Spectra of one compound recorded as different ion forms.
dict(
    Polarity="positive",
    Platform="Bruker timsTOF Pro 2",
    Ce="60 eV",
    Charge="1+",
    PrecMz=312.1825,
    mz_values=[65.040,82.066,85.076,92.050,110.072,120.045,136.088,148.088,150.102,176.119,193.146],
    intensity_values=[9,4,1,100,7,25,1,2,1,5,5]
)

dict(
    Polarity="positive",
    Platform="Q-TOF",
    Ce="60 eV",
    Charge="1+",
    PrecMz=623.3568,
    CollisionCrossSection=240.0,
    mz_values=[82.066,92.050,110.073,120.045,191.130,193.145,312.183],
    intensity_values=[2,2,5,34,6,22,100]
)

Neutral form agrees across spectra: 311.1752 from 312.1825 as [M+H]+, 311.1748 from 623.3568 as [2M+H]+.
So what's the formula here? C17H21N5O. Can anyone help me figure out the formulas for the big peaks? from the [M+H]+ precursor, 193.146 C10H17N4+; 120.045 C7H6NO+; 110.072 C5H8N3+; 92.050 C6H6N+; 65.040 C5H5+. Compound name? 4-methyl-3-(4-{5H,6H,7H-pyrrolo[2,1-c][1,2,4]triazol-3-yl}piperidine-1-carbonyl)pyridine. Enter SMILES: C1CCn2c1nnc2C1CCN(C(=O)c2cnccc2C)CC1.
